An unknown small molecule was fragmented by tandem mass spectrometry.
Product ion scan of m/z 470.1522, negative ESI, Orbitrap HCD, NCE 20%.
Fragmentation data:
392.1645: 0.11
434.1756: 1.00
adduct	[M+Cl]-
formula	C21H29N3O5S
smiles	CCc1noc(NC(C)=O)c1-c1ccc(OC)c(S(=O)(=O)NC2CCCCCC2)c1
name	N-{4-[3-(CYCLOHEPTYLSULFAMOYL)-4-METHOXYPHENYL]-3-ETHYL-1,2-OXAZOL-5-YL}ACETAMIDE
